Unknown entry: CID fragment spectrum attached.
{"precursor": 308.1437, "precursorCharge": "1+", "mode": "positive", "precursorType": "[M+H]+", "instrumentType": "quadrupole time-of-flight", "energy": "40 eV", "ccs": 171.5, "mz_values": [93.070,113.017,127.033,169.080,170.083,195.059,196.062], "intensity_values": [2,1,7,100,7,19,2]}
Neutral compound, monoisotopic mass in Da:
307.1354
Composition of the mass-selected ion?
C15H22N3O2S+
What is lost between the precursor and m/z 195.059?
C6H11NO
Candidate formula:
C15H21N3O2S
Structural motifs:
urea, thiazole
Which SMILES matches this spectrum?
CC1CCc2nc(NC(=O)NC3CC4CCC3O4)sc2C1
Name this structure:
3-(6-methyl-4,5,6,7-tetrahydro-1,3-benzothiazol-2-yl)-1-{7-oxabicyclo[2.2.1]heptan-2-yl}urea
